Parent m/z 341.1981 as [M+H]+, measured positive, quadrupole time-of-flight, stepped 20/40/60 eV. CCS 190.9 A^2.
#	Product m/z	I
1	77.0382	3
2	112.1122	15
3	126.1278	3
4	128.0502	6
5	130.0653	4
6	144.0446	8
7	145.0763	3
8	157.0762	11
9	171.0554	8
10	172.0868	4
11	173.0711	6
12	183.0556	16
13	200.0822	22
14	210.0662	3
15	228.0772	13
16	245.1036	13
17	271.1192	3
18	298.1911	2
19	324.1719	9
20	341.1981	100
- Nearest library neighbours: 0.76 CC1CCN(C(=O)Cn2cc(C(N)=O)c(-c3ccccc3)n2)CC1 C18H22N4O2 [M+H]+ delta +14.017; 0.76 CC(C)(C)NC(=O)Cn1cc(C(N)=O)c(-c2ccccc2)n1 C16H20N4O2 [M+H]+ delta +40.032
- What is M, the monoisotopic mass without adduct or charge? 340.1899
- Neutral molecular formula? C19H24N4O2
- Peak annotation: 200.0822 C11H10N3O+; 183.0556 C11H7N2O+; 112.1122 C7H14N+
- double_bond_equivalents: 10
- Substructures: amide, benzene ring, piperidine, pyrazole
- Identity: 1-[2-(2,6-dimethylpiperidin-1-yl)-2-oxoethyl]-3-phenyl-1H-pyrazole-4-carboxamide
- Deduced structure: CC1CCCC(C)N1C(=O)Cn1cc(C(N)=O)c(-c2ccccc2)n1
